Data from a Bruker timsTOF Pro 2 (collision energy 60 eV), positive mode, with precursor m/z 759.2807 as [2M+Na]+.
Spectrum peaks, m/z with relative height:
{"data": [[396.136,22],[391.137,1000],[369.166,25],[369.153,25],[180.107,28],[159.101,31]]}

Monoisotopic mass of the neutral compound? 368.1449
Parent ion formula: C40H36F4N8NaO2+
Which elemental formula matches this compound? C20H18F2N4O
Which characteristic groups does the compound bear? amide; benzene ring; aryl fluoride
Structure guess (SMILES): O=C(Nc1ccc(-c2nnc3n2CCCCC3)cc1)c1cc(F)cc(F)c1
What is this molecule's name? 3,5-difluoro-N-(4-{5H,6H,7H,8H,9H-[1,2,4]triazolo[4,3-a]azepin-3-yl}phenyl)benzamide
